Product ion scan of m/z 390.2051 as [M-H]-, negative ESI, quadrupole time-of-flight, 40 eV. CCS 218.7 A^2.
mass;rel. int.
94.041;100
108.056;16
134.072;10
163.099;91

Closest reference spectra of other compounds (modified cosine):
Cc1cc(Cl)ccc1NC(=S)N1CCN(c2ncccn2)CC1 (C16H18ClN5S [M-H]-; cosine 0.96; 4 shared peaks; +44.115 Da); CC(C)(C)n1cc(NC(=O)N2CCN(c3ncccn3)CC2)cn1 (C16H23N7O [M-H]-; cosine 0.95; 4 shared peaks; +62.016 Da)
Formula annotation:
C21H25N7O
Precursor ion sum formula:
C21H24N7O-
Product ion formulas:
163.099 C8H11N4-, 134.072 C7H8N3-, 108.056 C5H6N3-, 94.041 C4H4N3-
Rings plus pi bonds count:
13
What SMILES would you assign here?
CCc1c(NC(=O)N2CCN(c3cnccn3)CC2)cnn1-c1cccc(C)c1
Common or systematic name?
N-[5-ethyl-1-(3-methylphenyl)-1H-pyrazol-4-yl]-4-(pyrazin-2-yl)piperazine-1-carboxamide
